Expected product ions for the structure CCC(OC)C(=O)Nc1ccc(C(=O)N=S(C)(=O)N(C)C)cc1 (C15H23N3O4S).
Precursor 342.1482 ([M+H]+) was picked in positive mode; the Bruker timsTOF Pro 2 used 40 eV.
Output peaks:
73.0658 7 C4H9O+
92.0502 4 C6H6N+
119.0610 3
120.0451 100 C7H6NO+
146.0245 4 C8H4NO2+
160.0767 10 C10H10NO+
219.1135 4
220.0977 40 C12H14NO3+
Ion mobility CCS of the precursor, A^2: 187.0
